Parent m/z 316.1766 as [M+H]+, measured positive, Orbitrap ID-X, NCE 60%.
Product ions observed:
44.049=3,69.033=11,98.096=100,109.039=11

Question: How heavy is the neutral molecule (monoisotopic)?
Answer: 315.1695
Question: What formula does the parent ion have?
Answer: C16H22N5O2+
Question: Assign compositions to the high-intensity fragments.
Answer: 109.039 C5H5N2O+, 98.096 C6H12N+, 69.033 C4H5O+
Question: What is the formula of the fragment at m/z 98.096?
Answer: C6H12N+
Question: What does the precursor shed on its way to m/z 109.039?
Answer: C11H17N3O
Question: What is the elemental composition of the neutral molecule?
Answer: C16H21N5O2
Question: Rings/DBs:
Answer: 9
Question: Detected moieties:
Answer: amide; pyrazole
Question: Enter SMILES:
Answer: Cn1cc(-c2nc(C3CCCCCN3C(=O)C3CC3)no2)cn1
